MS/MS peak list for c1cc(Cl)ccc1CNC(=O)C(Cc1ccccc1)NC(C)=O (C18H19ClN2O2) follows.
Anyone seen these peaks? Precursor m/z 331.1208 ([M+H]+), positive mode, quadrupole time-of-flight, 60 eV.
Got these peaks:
#m/z,rel. int. (%),annotation
77.039,6,C6H5+
89.038,3,C7H5+
91.054,4,C7H7+
93.070,6,C7H9+
103.055,27,C8H7+
120.082,100,C8H10N+
125.016,32,C7H6Cl+
